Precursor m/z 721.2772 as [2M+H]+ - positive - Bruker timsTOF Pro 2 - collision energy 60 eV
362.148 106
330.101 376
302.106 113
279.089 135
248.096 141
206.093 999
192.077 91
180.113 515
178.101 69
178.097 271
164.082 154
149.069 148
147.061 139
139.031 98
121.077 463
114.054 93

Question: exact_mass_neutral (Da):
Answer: 360.1353
Question: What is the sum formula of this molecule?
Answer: C18H21ClN4O2
Question: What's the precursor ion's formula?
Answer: C36H43Cl2N8O4+
Question: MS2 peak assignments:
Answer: 330.101 C17H17ClN3O2+, 302.106 C16H17ClN3O+, 248.096 C13H15ClN3+, 180.113 C9H14N3O+, 178.097 C9H12N3O+, 164.082 C8H10N3O+, 149.069 C8H9N2O+, 121.077 C7H9N2+
Question: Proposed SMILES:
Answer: CN1C(=O)CC(C(=O)NCCc2cccc(Cl)c2)C1c1cnn(C)c1
